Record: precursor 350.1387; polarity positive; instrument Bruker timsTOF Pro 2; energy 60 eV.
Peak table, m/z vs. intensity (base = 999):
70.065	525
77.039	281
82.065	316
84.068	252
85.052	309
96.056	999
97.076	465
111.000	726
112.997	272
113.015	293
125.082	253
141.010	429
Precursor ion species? [M+H]+
So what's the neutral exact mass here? 349.1306
Identify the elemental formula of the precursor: C16H21ClN5O2+
Exercise: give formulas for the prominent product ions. 141.010 C7H6ClO+, 111.000 C6H4Cl+, 97.076 C5H9N2+, 96.056 C4H6N3+, 70.065 C4H8N+
Peak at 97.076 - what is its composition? C5H9N2+
Product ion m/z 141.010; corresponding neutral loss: C9H15N5O
Any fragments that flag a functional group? 77.039 = phenyl
What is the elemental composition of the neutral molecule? C16H20ClN5O2
Degrees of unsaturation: 9
Which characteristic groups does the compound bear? amide, tertiary amine, benzene ring, piperazine, aryl chloride
Report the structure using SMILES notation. Cc1nc(CN2CCN(C(=O)COc3ccc(Cl)cc3)CC2)n[nH]1
Proper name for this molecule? 2-(4-chlorophenoxy)-1-{4-[(5-methyl-1H-1,2,4-triazol-3-yl)methyl]piperazin-1-yl}ethan-1-one
